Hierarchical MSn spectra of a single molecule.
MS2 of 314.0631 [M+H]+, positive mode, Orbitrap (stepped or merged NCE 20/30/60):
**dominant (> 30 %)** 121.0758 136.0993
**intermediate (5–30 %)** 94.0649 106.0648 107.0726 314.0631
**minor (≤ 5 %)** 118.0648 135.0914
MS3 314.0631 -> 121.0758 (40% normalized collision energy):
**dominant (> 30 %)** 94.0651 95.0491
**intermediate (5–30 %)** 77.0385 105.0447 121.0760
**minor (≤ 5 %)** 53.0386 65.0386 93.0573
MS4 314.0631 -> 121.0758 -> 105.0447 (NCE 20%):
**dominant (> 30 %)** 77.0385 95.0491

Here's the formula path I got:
C12H16N3O3S2+ -(C5H7NO3S2)-> C7H9N2+ -(CH4)-> C6H5N2+
{"formula": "C12H15N3O3S2", "smiles": "COc1cc(S(=O)(=O)Nc2ccccc2N(C)C)sn1"}
